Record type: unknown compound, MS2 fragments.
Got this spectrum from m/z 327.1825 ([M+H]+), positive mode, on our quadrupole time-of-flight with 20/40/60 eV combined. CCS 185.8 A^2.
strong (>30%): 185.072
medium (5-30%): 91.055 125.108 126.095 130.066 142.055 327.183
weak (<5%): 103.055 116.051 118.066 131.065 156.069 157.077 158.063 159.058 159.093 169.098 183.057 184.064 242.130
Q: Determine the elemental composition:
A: C18H22N4O2
Q: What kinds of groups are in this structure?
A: amide, lactam, benzene ring, pyrazole
Q: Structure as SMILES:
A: Cc1ccccc1-n1cc(C(=O)NC(C)CN2CCCC2=O)cn1
